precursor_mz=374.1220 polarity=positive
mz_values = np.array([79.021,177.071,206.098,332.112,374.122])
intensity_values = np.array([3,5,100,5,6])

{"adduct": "[M+H]+", "neutral_mass": "373.1148", "formula": "C20H20FNO3S", "class": "Organoheterocyclic compounds / Thienopyridines", "smiles": "CC(=O)Oc1cc2c(s1)CCN(C(C(=O)C1CC1)c1ccccc1F)C2", "name": "Prasugrel", "instrument": "Orbitrap ID-X", "collision_energy": "NCE 20%"}
